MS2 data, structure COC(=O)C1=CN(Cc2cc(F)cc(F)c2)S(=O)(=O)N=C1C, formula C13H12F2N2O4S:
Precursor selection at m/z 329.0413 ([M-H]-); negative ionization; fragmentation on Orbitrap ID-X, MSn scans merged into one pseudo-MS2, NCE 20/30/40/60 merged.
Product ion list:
mz:63.962 h:5 | mz:64.970 h:7 | mz:73.008 h:38 | mz:77.965 h:52 | mz:79.030 h:13 | mz:93.015 h:62 | mz:94.980 h:6 | mz:108.033 h:14 | mz:109.992 h:22 | mz:111.025 h:8 | mz:113.021 h:27 | mz:123.020 h:20 | mz:138.043 h:20 | mz:143.999 h:6 | mz:200.997 h:76 | mz:202.005 h:6 | mz:205.058 h:12 | mz:233.053 h:44 | mz:265.079 h:8 | mz:329.041 h:100
